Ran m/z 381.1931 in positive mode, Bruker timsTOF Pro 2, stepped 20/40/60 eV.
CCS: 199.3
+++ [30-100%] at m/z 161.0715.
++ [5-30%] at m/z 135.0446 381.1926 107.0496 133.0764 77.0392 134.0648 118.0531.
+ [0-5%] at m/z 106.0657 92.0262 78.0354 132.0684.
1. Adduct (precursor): [M+H]+
2. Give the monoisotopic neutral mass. 380.1848
3. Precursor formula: C21H25N4O3+
4. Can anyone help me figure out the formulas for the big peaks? 161.0715 C9H9N2O+; 135.0446 C8H7O2+; 107.0496 C7H7O+
5. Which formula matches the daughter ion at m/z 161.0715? C9H9N2O+
6. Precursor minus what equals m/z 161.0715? C12H16N2O2
7. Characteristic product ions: 135.0446 = methylenedioxybenzyl or methoxybenzoyl; 77.0392 = phenyl
8. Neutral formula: C21H24N4O3
9. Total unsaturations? 12
10. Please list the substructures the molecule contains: amide; methoxy; benzene ring; pyridine; piperazine
11. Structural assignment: COc1cccc(C(=O)N2CCN(C(=O)c3ccc(NC4CC4)nc3)CC2)c1
